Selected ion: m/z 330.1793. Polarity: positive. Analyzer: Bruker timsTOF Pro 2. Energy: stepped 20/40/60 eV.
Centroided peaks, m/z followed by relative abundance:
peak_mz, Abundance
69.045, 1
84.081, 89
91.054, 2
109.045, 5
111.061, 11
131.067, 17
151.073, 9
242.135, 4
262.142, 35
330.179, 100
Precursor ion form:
[M+H]+
Which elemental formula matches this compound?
C16H22F3N3O
Which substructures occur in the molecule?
amide; piperidine; imidazole; trifluoromethyl
Assigned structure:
O=C(C1CCCCC1C(F)(F)F)N1CCCC(n2ccnc2)C1
